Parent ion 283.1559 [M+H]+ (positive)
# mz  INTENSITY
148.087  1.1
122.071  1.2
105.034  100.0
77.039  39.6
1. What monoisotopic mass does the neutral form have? 282.1481
2. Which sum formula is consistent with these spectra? C16H18N4O
3. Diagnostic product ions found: 105.034 = benzoyl, 77.039 = phenyl
4. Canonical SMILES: O=C(c1ccccc1)N1CCCN(c2ncccn2)CC1
5. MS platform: Bruker timsTOF Pro 2
6. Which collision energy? 40 eV
7. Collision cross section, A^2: 159.5
